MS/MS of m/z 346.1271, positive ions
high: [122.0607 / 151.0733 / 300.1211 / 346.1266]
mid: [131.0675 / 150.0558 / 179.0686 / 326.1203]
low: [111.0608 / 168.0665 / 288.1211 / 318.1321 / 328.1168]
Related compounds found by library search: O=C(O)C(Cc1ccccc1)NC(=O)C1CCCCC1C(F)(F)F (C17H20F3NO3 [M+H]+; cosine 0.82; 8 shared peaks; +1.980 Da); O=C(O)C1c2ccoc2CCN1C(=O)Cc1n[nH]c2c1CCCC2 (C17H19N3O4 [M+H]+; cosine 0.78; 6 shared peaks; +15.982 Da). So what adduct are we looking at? [M+H]+. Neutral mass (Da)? 345.1188. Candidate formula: C16H18F3NO4. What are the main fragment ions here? 300.1211 C15H17F3NO2+, 179.0686 C8H10F3O+, 151.0733 C7H10F3+. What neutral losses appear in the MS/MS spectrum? CH2O2 (formic acid (or H2O + CO)) to 300.1211. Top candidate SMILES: O=C(Nc1cccc(OCC(=O)O)c1)C1CCCCC1C(F)(F)F. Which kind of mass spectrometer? Bruker timsTOF Pro 2. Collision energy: 20 eV. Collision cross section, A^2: 173.6.
